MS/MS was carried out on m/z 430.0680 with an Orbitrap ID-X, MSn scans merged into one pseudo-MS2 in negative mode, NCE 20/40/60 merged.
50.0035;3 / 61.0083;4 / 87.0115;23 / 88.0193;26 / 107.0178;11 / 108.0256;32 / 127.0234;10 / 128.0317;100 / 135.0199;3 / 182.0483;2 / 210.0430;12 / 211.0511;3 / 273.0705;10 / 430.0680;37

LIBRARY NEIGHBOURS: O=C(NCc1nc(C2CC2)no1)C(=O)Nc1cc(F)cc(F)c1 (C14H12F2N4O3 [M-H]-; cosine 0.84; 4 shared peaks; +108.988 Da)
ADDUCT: [M-H]-
CANDIDATE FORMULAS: C22H13N3O7 (-0.2 ppm), C20H15F2N3O4S (+0.3 ppm), C12H20Cl2F5N5S (+3.7 ppm); 142 CHNOPSFCl formulas within 5 ppm
FORMULA: C20H15F2N3O4S
FRAGMENTS: 128.0317 C6H4F2N-; 108.0256 C6H3FN-; 88.0193 C6H2N-
SMILES: CCN1C(=O)c2cc(S(=O)(=O)Nc3cc(F)ccc3F)ccc2Oc2cccnc21
